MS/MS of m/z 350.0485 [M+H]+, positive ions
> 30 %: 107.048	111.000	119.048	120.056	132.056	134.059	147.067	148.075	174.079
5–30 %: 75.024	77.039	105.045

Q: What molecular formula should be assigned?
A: C14H12ClN5O2S
Q: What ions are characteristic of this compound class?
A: 77.039 = phenyl
Q: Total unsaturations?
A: 11
Q: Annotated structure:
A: Cn1cc(-c2ccnc(NS(=O)(=O)c3ccc(Cl)cc3)n2)cn1
Q: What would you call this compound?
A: 4-chloro-N-[4-(1-methyl-1H-pyrazol-4-yl)pyrimidin-2-yl]benzene-1-sulfonamide
Q: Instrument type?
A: Bruker timsTOF Pro 2
Q: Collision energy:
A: 60 eV
